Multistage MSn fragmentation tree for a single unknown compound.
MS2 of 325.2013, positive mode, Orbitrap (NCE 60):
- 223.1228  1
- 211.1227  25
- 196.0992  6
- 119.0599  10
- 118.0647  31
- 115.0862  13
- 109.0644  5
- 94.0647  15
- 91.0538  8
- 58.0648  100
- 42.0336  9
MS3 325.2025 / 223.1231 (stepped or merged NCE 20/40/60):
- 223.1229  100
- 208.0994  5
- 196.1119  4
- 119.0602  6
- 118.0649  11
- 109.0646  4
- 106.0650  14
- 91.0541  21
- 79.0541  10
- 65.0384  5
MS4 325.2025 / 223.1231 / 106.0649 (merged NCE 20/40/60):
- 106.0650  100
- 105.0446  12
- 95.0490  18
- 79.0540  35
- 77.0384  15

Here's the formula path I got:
C19H25N4O+, minus C4H10N2O gives C15H15N2+, minus C8H7N gives C7H8N+
- The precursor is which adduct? [M+H]+
- Neutral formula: C19H24N4O
- Connectivity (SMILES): CCNC(=O)CN1CC=C(c2cnn(-c3ccc(C)cc3)c2)CC1
